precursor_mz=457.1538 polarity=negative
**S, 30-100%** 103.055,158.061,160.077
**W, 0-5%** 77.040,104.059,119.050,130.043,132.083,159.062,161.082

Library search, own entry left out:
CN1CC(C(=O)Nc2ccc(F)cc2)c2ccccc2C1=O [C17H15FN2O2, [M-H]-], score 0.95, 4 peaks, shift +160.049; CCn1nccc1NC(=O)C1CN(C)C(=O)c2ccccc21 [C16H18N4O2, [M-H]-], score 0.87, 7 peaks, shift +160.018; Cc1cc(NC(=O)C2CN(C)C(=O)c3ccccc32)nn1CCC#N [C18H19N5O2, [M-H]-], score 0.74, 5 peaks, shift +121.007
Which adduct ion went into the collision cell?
[M+HCOO]-
What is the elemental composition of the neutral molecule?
C23H25ClN2O3
Fragment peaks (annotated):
160.077 C10H10NO-, 158.061 C10H8NO-, 103.055 C8H7-
In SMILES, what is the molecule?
CN1CC(C(=O)NCC2(c3ccc(Cl)cc3)CCOCC2)c2ccccc2C1=O
Which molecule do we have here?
N-{[4-(4-chlorophenyl)oxan-4-yl]methyl}-2-methyl-1-oxo-1,2,3,4-tetrahydroisoquinoline-4-carboxamide
MS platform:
Bruker timsTOF Pro 2
Energy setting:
60 eV
CCS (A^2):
205.0
